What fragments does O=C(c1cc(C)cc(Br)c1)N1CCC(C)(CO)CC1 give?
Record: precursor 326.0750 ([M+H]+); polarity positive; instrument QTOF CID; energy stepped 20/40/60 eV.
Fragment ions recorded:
> 89.0390: 0.09 (C7H5+)
> 90.0469: 0.21 (C7H6+)
> 112.1125: 0.02 (C7H14N+)
> 168.9651: 0.62 (C7H6Br+)
> 196.9603: 1.00 (C8H6BrO+)
> 326.0754: 0.66 (C15H21BrNO2+)
